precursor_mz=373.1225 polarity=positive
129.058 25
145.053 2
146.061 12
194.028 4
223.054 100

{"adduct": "[M+H]+", "candidate_formulas": "C14H23F3N2O2S2 (-0.2 ppm), C19H20N2O4S (+2.3 ppm), C24H17FO3 (-2.6 ppm), C20H13FN6O (+4.7 ppm), C12H25N2O7PS (+8.6 ppm); 128 CHNOPSFCl formulas within 10 ppm", "formula": "C19H20N2O4S", "fragments": "194.028 C9H8NO2S+; 146.061 C9H8NO+; 129.058 C9H7N+", "rdbe": "11", "smiles": "COc1ccc(C(CO)N(C)S(=O)(=O)c2cccc3cnccc23)cc1", "instrument": "Bruker timsTOF Pro 2", "collision_energy": "40 eV", "ccs": "187.5"}
